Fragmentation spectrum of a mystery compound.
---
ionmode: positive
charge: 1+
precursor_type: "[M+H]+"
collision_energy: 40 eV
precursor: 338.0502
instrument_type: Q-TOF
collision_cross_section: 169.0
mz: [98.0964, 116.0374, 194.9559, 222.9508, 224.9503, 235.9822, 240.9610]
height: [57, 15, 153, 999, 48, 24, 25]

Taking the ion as [M+H]+, the neutral mass is 338.0502 - 1.0073 = 337.0429 Da.
Elemental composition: C14H16BrN3O2, +1.0 ppm, RDBE 8.
The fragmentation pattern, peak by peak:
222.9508 C8H4BrN2O+, loss of C6H13NO
194.9559 C7H4BrN2+, loss of C7H13NO2
98.0964 C6H12N+, loss of C8H5BrN2O2
Q: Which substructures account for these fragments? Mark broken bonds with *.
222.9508 *C(=O)c1cc(Br)cc2[nH]cnc12
194.9559 *c1cc(Br)cc2[nH]cnc12
98.0964 *N(C)CC1(*)CCC1
Formula C14H16BrN3O2 - structure CN(CC1(O)CCC1)C(=O)c1cc(Br)cc2[nH]cnc12.
